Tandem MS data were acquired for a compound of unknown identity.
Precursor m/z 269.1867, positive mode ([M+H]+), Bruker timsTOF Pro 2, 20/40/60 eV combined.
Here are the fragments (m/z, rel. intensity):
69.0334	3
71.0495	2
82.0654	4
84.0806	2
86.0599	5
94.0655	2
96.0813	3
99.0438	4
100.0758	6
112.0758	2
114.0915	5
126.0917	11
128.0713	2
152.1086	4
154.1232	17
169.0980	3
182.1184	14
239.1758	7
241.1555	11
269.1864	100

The [M+H]+ assignment implies a neutral mass of 269.1867 - 1.0073 = 268.1794 Da.
Against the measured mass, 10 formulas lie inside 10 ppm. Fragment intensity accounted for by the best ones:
C7H24N8OS +0.2 ppm, 54%
C14H24N2O3 +2.7 ppm, 100%
C8H25N6O2P +6.6 ppm, 68%
C7H21FN8O2 +8.5 ppm, 54%
Note: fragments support C14H24N2O3 best. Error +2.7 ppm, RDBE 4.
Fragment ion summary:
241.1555 C12H21N2O3+, loss of ethylene (C2H4)
239.1758 C13H23N2O2+, loss of formaldehyde (CH2O)
182.1184 C10H16NO2+, loss of morpholine (C4H9NO)
154.1232 C9H16NO+, loss of C5H9NO2
126.0917 C7H12NO+, loss of C7H13NO2
Substructures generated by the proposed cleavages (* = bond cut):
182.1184 *C1CCN(C(=O)C2(C)COC2)C1C
154.1232 *CCC(C(*)C)N1CCOCC1
Taken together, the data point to 4-[(2R,3R)-2-methyl-1-(3-methyloxetane-3-carbonyl)pyrrolidin-3-yl]morpholine (C14H24N2O3; CC1C(N2CCOCC2)CCN1C(=O)C1(C)COC1).
